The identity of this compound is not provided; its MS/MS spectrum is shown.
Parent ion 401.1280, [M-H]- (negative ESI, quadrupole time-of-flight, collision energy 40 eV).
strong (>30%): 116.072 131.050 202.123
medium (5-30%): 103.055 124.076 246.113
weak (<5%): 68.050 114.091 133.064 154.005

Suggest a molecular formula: C21H23ClN2O4. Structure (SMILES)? CC(C)C(NC(=O)CC(NC(=O)c1ccccc1Cl)c1ccccc1)C(=O)O. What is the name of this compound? 2-{3-[(2-chlorophenyl)formamido]-3-phenylpropanamido}-3-methylbutanoic acid.
